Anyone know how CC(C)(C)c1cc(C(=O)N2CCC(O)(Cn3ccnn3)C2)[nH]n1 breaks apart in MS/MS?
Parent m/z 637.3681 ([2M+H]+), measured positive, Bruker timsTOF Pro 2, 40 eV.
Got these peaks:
**dominant (30-100%)** 319.188
**intermediate (5-30%)** 151.086
**minor (0-5%)** 192.115
Ion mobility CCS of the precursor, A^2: 248.0
